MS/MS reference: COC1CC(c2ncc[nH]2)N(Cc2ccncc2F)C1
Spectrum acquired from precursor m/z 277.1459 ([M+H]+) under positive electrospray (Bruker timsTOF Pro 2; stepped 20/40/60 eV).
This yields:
83.0303	9
90.0344	3
110.0409	40	C6H5FN+
177.0832	63	C10H10FN2+
209.1098	100	C11H14FN2O+
277.1468	5	C14H18FN4O+
CCS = 160.2
